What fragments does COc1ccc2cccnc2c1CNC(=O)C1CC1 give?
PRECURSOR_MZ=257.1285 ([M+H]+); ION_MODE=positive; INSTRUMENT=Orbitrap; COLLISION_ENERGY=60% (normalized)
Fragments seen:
115.0541;13
134.0599;3
141.0573;8
142.0650;100
144.0807;7
160.0757;3
172.0759;8
